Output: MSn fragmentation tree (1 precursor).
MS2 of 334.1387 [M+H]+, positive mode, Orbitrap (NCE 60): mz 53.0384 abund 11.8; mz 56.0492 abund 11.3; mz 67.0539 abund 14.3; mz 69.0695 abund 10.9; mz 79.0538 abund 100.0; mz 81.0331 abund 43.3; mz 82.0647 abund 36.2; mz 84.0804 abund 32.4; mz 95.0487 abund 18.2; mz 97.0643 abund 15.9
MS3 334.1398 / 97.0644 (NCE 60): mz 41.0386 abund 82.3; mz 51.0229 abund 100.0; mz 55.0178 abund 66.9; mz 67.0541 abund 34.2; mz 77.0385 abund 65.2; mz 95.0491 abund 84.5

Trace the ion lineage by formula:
C16H20N3O5+, minus C10H11N3O4 gives C6H9O+
Question: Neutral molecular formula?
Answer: C16H19N3O5
Question: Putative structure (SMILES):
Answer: O=C(NC1C2CN(C(=O)c3coc(=O)[nH]3)CC21)C1CC2CCC1O2
